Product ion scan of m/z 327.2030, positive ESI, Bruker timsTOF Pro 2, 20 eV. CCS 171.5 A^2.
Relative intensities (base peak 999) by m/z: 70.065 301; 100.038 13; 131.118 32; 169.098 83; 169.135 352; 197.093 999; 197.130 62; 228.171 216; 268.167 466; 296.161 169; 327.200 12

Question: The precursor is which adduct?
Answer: [M+H]+
Question: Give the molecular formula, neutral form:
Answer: C15H26N4O4
Question: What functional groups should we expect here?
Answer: amide, pyrrolidine
Question: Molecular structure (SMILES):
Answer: CNC(=O)C(NC(=O)C1CCCN1C(=O)CNC(C)=O)C(C)C
